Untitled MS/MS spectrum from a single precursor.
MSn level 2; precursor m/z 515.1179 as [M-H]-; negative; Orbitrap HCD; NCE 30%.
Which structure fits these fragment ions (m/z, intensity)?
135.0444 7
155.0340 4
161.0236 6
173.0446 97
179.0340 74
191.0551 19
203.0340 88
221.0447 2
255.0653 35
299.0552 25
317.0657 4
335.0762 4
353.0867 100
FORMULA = C25H24O12
SMILES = O=C(C=Cc1ccc(O)c(O)c1)OC1C(O)CC(OC(=O)C=Cc2ccc(O)c(O)c2)(C(=O)O)CC1O
NAME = 1,4-Dicaffeoylquinic acid
